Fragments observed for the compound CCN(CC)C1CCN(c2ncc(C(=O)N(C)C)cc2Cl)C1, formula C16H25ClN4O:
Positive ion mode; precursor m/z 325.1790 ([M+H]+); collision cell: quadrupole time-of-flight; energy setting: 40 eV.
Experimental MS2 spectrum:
'86.0969': 0.24 C5H12N+
'169.0168': 0.14 C7H6ClN2O+
'181.0165': 0.07 C8H6ClN2O+
'183.0325': 0.22 C8H8ClN2O+
'207.0325': 0.08 C10H8ClN2O+
'209.0481': 0.14 C10H10ClN2O+
'212.0593': 0.39 C9H11ClN3O+
'224.0588': 0.27 C10H11ClN3O+
'226.0741': 0.30 C10H13ClN3O+
'237.0667': 0.11 C11H12ClN3O+
'252.0901': 1.00 C12H15ClN3O+
'268.1089': 0.08 C12H17ClN4O+
Collision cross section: 179.3
